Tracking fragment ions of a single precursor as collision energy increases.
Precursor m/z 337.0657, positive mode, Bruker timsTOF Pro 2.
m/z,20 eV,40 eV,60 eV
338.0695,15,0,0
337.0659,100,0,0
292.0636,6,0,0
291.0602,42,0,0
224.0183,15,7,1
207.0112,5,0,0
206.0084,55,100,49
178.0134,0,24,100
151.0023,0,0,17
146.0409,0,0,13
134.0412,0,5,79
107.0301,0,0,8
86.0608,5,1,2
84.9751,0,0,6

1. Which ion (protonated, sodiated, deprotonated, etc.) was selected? [M+H]+
2. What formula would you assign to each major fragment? 291.0602 C14H12FN2O2S+, 206.0084 C10H5FNOS+
3. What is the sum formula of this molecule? C15H13FN2O4S
4. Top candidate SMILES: O=C(O)C1CN(C(=O)c2csc(-c3ccccc3F)n2)CCO1
